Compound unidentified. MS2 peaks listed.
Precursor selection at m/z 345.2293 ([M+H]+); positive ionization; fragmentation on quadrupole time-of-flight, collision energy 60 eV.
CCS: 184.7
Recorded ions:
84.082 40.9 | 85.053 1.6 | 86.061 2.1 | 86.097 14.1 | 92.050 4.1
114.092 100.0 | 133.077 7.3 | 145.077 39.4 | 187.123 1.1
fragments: 145.077 C9H9N2+, 133.077 C8H9N2+, 114.092 C6H12NO+, 92.050 C6H6N+, 86.097 C5H12N+, 84.082 C5H10N+
formula: C19H28N4O2
smiles: CCN1CCOCC1C(=O)NCCc1nc2ccccc2n1C(C)C
name: 4-ethyl-N-{2-[1-(propan-2-yl)-1H-1,3-benzodiazol-2-yl]ethyl}morpholine-3-carboxamide
